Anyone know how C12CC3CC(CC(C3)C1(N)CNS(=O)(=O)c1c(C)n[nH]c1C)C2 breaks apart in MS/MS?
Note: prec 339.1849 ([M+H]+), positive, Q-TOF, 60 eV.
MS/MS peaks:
moderate, 5–30 %: 91.055	95.061 [C5H7N2+]	105.070 [C8H9+]	119.086 [C9H11+]	147.117 [C11H15+]	163.136 [C11H17N+]
major, > 30 %: 159.023	164.144 [C11H18N+]
CCS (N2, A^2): 181.3
